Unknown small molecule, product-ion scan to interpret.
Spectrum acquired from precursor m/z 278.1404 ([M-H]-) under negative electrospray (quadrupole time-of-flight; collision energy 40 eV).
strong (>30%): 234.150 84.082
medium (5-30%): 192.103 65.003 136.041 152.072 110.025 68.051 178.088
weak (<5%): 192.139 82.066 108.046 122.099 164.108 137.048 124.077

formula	C15H21NO4
smiles	CC(C)N(C(=O)c1cc(C(=O)O)co1)C1CC(C)(C)C1
